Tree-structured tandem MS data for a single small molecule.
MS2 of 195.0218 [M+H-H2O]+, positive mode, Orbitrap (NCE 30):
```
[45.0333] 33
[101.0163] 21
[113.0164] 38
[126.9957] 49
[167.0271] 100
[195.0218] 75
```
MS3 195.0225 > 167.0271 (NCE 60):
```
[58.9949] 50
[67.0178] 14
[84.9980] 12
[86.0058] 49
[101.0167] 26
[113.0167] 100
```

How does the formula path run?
C8H7N2O2S+ -(CO)-> C7H7N2OS+
{"formula": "C8H8N2O3S", "smiles": "O=C(O)C1CC(=O)N(c2nccs2)C1"}
